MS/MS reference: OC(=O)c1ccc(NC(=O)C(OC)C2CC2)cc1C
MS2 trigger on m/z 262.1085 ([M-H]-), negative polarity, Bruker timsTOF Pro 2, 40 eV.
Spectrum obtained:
106.067,1.00; 186.095,0.16; 218.119,0.16; 134.060,0.08
Ion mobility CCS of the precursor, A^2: 165.4
